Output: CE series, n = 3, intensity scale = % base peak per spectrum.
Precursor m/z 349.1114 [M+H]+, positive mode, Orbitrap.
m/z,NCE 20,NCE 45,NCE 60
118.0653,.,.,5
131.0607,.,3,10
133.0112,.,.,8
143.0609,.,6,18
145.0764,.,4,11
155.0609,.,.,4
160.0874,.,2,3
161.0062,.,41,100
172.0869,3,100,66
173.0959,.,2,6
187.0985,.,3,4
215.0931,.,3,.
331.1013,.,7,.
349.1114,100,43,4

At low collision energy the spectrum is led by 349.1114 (C19H17N4OS+); at high energy, 161.0062 (C9H5OS+) takes over.
fragments: 172.0869 C10H10N3+; 161.0062 C9H5OS+; 143.0609 C9H7N2+
formula: C19H16N4OS
smiles: Cn1cc(-c2ccc(CNC(=O)c3cc4ccccc4s3)cn2)cn1
